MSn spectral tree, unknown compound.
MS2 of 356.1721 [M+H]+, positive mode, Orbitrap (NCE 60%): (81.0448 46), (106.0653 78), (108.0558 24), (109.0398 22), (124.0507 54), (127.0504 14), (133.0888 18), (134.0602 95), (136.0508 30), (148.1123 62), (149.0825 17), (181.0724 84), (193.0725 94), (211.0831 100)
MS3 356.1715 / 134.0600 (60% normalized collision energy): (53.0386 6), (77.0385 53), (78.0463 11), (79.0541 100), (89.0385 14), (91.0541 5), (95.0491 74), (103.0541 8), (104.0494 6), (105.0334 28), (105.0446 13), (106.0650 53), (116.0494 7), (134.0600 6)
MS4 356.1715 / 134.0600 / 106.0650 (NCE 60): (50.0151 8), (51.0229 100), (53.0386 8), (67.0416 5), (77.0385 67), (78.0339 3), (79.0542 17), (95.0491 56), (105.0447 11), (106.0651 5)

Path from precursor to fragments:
C18H22N5O3+, minus C10H14N4O2 gives C8H8NO+, minus CO gives C7H8N+
Assigned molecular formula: C18H21N5O3
What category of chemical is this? Imidazopyrimidines / Purines and purine derivatives
Proposed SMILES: CC(C)c1ccc(NC(=O)Cn2cnc3c2c(=O)n(C)c(=O)n3C)cc1
